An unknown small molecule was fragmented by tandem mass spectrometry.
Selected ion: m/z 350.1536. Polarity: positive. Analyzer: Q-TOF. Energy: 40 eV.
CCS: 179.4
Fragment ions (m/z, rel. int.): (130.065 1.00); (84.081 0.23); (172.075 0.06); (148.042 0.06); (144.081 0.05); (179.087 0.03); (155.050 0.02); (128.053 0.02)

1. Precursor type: [M+H]+
2. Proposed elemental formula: C17H23N3O3S
3. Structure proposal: c1cc2cc(CCC(=O)N3CCCC(S(=O)(=O)NC)C3)ccc2[nH]1
